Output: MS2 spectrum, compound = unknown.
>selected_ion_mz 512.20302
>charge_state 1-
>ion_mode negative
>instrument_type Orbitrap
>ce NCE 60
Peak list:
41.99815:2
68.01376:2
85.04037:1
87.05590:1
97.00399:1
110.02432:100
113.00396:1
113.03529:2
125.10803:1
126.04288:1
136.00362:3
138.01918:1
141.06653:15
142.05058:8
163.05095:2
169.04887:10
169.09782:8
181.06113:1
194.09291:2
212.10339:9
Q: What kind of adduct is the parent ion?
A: [M+HCOO]-
Q: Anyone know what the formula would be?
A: C22H30FN3O7
Q: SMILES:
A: COC(=O)CC(NC(=O)C(C)NC(=O)C(NC(=O)OCc1ccccc1)C(C)C)C(=O)CF
